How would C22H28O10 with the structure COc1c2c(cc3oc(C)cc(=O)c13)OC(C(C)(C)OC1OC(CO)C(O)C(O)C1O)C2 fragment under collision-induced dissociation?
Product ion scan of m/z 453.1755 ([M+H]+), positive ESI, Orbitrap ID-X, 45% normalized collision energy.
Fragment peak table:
291.1231 100; 273.1125 81; 245.1177 14; 243.0654 26; 231.0655 98; 219.0655 34; 216.0420 19; 203.0706 31
